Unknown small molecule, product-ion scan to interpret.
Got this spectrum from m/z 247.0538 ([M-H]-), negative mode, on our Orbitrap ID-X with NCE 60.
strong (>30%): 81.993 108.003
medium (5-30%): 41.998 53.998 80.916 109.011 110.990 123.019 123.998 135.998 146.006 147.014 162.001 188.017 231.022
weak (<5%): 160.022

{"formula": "C12H12N2O2S", "smiles": "CSc1ccc(C(=O)c2[nH]c(=O)[nH]c2C)cc1", "name": "Enoximone"}
